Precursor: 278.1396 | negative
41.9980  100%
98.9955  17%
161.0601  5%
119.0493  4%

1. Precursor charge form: [M-H]-
2. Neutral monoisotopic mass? 279.1471
3. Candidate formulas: C15H21NO4 (-0.7 ppm), C8H21N7O2S (-3.1 ppm), C8H18FN7O3 (+4.9 ppm); 9 CHNOPSFCl formulas within 5 ppm
4. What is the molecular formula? C15H21NO4
5. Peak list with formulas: 161.0601 C10H9O2-, 98.9955 C3HNO3-, 41.9980 CNO-
6. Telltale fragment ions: 41.9980 = cyanate
7. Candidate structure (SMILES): CC(c1ccccc1)C(NC(=O)OC(C)(C)C)C(=O)O
8. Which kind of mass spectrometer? Orbitrap ID-X
9. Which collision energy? 60% (normalized)
